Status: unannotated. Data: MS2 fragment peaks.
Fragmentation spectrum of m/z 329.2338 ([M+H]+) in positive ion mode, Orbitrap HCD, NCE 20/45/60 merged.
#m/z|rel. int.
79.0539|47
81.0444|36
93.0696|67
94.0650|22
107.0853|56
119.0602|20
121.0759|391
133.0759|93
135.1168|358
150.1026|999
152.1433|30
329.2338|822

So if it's [M+H]+, the molecule itself is 329.2338 - 1.0073 = 328.2265 Da.
Within 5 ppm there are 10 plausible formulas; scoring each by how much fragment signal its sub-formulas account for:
C19H28N4O +0.6 ppm, 100%
C16H29FN4O2 -2.8 ppm, 95%
C17H33N2O2P -4.4 ppm, 48%
Final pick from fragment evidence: C19H28N4O, at +0.6 ppm, RDBE 8.
Fragment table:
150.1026 C8H12N3+, loss of C11H17NO
135.1168 C10H15+, loss of C9H14N4O
133.0759 C8H9N2+, loss of C11H20N2O
121.0759 C7H9N2+, loss of C12H20N2O
107.0853 C8H11+, loss of C11H18N4O
93.0696 C7H9+, loss of C12H20N4O
81.0444 C4H5N2+, loss of C15H24N2O
79.0539 C6H7+, loss of C13H22N4O
Taken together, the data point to O=C(CN1CCCC1c1ccn[nH]1)NC1C2CC3CC(C2)CC1C3 (C19H28N4O).
